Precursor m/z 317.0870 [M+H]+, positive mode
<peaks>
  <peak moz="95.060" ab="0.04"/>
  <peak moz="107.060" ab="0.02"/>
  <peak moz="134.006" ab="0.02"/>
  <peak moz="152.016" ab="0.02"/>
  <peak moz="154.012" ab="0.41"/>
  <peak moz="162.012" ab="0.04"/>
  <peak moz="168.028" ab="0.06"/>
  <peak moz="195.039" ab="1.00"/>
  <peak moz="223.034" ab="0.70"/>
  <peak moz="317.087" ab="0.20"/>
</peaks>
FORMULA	C15H13FN4OS
PRECURSOR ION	C15H14FN4OS+
SMILES	c1ccc2sc(N(C)CC(=O)Nc3cccnc3)nc2c1F
INSTRUMENT	Orbitrap ID-X
COLLISION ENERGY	NCE 20/30/60 merged
